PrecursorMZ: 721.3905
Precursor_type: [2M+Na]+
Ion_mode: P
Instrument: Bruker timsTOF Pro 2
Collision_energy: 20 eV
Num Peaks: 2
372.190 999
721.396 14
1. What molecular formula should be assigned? C18H27N3O4
2. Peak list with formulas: 372.190 C18H27N3NaO4+
